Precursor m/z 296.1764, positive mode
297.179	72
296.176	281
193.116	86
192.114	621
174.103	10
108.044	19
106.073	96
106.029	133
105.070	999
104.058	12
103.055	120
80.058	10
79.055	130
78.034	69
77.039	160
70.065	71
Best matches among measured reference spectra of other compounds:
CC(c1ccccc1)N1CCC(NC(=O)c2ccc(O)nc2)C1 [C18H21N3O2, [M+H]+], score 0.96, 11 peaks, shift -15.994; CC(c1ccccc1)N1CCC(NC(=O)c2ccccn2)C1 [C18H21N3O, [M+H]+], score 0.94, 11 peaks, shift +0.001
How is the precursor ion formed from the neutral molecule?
[M+H]+
Enter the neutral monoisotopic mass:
295.1685
Possible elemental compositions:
C18H21N3O (+2.2 ppm), C8H19F2N9O (+3.6 ppm), C17H26ClNO (-4.0 ppm), C10H25N5O3S (+4.4 ppm), C13H27FNO3P (-7.2 ppm); 15 CHNOPSFCl formulas within 10 ppm
Chemical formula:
C18H21N3O
Interpreted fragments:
192.114 C10H14N3O+; 105.070 C8H9+; 77.039 C6H5+
Do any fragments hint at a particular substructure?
77.039 = phenyl, 70.065 = pyrrolinium (proline/pyrrolidine immonium)
Total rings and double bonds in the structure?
10
Annotated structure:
CC(c1ccccc1)N1CCC(NC(=O)c2cccnc2)C1
Instrument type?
Bruker timsTOF Pro 2
CE:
20/40/60 eV combined
Collision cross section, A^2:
172.4
